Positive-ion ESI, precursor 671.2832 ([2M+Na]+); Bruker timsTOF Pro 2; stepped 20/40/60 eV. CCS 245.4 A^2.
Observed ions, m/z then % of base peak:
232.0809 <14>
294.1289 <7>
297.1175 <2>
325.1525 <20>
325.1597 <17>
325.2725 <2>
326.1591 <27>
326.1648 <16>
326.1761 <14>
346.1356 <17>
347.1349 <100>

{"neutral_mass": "324.1474", "formula": "C19H20N2O3", "precursor_ion": "C38H40N4NaO6+"}
